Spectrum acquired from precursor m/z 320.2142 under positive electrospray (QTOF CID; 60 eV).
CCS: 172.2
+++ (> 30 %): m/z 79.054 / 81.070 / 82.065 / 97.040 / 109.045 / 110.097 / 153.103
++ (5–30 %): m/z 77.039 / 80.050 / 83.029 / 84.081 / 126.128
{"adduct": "[M+H]+", "formula": "C18H26FN3O", "groups": "tertiary amine; urea; benzene ring; pyrrolidine; aryl fluoride", "smiles": "CC(C)N1C2CCC1CN(C(=O)NCc1cccc(F)c1)CC2"}
